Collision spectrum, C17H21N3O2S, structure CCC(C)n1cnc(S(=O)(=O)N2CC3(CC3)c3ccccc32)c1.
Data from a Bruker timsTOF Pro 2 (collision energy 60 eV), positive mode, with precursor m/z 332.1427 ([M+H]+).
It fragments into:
mass <- c(89.0391, 90.0468, 115.0543, 117.0578, 127.0547, 130.0654, 143.0731, 144.0810)
y <- c(5.0, 9.3, 2.2, 100.0, 2.0, 39.4, 3.4, 8.6)
CCS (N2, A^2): 174.7
